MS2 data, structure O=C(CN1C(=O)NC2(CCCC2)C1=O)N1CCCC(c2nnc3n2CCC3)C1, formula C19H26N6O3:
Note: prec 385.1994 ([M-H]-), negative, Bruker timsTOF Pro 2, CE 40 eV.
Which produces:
149.0712|4 "C8H9N2O-"
150.0558|27 "C8H8NO2-"
162.1034|3 "C9H12N3-"
167.0823|60 "C8H11N2O2-"
274.1310|3 "C13H16N5O2-"
342.1949|8 "C18H24N5O2-"
385.2005|100 "C19H25N6O3-"
CCS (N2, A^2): 189.5
